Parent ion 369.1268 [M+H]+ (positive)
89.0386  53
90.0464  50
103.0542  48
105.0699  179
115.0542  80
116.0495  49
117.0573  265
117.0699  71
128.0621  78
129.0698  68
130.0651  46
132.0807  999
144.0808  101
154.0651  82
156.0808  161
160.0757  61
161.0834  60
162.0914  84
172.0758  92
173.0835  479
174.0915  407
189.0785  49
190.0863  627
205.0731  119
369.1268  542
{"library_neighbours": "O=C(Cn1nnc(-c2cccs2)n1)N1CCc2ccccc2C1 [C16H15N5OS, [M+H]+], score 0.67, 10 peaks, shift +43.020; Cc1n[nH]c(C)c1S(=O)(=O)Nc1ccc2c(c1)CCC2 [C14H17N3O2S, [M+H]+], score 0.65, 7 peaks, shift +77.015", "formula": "C20H20N2O3S", "fragments": "174.0915 C11H12NO+; 173.0835 C11H11NO+; 172.0758 C11H10NO+; 156.0808 C11H10N+; 144.0808 C10H10N+; 132.0807 C9H10N+; 117.0573 C8H7N+; 105.0699 C8H9+", "groups": "sulfonamide, benzene ring, pyridine", "smiles": "Cc1cc(=O)[nH]c2c(C)cc(S(=O)(=O)N3CCc4ccccc4C3)cc12", "instrument": "Orbitrap ID-X, MSn scans merged into one pseudo-MS2", "collision_energy": "merged NCE 20/40/45/60"}
